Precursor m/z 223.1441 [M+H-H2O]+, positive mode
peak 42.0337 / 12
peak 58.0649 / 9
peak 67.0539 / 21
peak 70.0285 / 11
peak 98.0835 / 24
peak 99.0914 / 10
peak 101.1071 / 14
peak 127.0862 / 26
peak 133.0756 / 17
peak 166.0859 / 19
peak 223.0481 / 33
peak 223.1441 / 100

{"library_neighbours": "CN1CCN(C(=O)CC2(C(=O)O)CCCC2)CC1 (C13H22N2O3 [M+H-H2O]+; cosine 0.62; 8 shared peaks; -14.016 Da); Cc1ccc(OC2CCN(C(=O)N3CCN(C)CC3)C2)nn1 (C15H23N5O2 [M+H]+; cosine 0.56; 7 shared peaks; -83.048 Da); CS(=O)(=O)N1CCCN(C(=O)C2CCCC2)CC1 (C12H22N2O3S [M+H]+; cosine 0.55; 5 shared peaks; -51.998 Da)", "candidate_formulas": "C12H20N2O3 (0.0 ppm), C10H22F2N2S (+0.9 ppm), C7H21ClN6O (+3.5 ppm), C6H21N6O2P (+4.3 ppm), C9H21FN2O4 (-4.8 ppm)", "formula": "C12H20N2O3", "precursor_ion": "C12H19N2O2+", "smiles": "N1(C(=O)C2C(C(=O)O)C2(C)C)CCN(C)CC1", "instrument": "Orbitrap ID-X", "collision_energy": "NCE 20/30/60 merged"}
